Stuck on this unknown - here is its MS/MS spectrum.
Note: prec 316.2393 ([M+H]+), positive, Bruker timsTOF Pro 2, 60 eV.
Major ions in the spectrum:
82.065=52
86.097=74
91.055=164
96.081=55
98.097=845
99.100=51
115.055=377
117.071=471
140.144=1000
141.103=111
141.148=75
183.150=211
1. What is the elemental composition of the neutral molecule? C19H29N3O
2. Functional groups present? tertiary amine, urea, benzene ring, piperidine
3. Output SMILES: CCCN1CCC(CNC(=O)NC2Cc3ccccc3C2)CC1
